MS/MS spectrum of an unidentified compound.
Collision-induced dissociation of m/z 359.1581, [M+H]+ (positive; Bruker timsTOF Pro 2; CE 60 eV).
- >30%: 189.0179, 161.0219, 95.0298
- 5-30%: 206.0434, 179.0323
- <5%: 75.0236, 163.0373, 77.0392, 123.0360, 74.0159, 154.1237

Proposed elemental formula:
C17H21F3N2O3
Proposed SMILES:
O=C(NC1CCCC1N1CCC(O)C1)c1cccc(OC(F)(F)F)c1
Compound:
N-[(1R,2S)-2-(3-hydroxypyrrolidin-1-yl)cyclopentyl]-3-(trifluoromethoxy)benzamide
